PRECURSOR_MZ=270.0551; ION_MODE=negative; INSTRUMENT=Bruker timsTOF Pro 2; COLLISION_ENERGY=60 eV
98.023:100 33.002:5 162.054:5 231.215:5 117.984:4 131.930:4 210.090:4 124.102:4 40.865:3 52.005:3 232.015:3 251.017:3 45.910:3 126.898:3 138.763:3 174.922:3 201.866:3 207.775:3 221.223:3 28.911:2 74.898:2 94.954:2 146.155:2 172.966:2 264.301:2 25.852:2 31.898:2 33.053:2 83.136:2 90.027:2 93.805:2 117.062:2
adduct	[M-H]-
formula	C12H14ClNO4
fragments	98.023 C4H4NO2-
rdbe	6
smiles	Cc1cc(Cl)cc(C(=O)NCC(C)(O)C(=O)O)c1
